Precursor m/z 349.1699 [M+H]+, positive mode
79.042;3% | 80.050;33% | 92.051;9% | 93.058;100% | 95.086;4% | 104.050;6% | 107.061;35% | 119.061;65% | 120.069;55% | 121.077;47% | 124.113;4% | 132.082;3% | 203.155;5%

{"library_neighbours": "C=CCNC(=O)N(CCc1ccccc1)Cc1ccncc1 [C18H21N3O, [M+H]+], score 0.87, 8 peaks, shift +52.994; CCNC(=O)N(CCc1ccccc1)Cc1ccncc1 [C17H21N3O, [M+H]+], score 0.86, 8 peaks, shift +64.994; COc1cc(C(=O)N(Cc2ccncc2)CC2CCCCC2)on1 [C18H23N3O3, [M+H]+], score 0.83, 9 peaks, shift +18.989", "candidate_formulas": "C17H24N4O2S (+1.8 ppm), C14H22F6N2O (-2.9 ppm), C12H25ClN8S (+4.3 ppm), C16H26ClF5 (-4.9 ppm), C10H21FN10OS (+6.2 ppm); 58 CHNOPSFCl formulas within 10 ppm", "formula": "C17H24N4O2S", "precursor_ion": "C17H25N4O2S+", "fragments": "121.077 C7H9N2+; 120.069 C7H8N2+; 119.061 C7H7N2+; 107.061 C6H7N2+; 104.050 C7H6N+; 93.058 C6H7N+; 92.051 C6H6N+; 80.050 C5H6N+", "rdbe": "8", "smiles": "Cn1cc(S(=O)(=O)N(Cc2ccncc2)CC2CCCCC2)cn1", "instrument": "Bruker timsTOF Pro 2", "collision_energy": "60 eV", "ccs": "190.0"}
